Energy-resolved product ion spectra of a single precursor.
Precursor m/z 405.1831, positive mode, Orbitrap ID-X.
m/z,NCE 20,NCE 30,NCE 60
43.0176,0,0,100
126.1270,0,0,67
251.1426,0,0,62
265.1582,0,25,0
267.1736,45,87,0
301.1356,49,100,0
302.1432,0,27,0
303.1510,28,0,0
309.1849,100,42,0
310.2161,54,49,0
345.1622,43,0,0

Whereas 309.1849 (C21H25O2+) is the most intense fragment under gentle conditions, 43.0176 (C2H3O+) prevails under harsh ones.
1. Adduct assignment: [M+H]+
2. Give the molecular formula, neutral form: C23H29ClO4
3. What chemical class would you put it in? Steroids and steroid derivatives / Pregnane steroids
4. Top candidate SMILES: CC(=O)OC1(C(C)=O)CCC2C3C=C(Cl)C4=CC(=O)CCC4(C)C3CCC21C
5. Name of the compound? chlormadinone acetate
